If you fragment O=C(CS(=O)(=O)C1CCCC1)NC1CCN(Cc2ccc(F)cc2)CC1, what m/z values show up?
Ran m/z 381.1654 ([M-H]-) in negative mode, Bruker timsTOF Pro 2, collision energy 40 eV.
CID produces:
[
picco 63.9632: 8 "O2S-"
picco 78.9860: 100 "CH3O2S-"
picco 147.0485: 30 "C6H11O2S-"
picco 249.1413: 31 "C14H18FN2O-"
]
Collision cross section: 201.3
